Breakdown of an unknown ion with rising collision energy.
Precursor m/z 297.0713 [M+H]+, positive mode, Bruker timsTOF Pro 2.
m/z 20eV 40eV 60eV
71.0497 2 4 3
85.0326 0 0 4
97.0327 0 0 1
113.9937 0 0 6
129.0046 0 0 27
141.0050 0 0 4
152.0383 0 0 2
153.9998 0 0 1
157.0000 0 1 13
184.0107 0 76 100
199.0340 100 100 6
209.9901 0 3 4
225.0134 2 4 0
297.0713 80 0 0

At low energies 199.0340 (C8H8FN2OS+) dominates the spectrum; 184.0107 (C7H5FN2OS+) does so at high energies.
Candidate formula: C13H13FN2O3S
Deduced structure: COc1cc(F)cc2sc(NC(=O)C3CCCO3)nc12
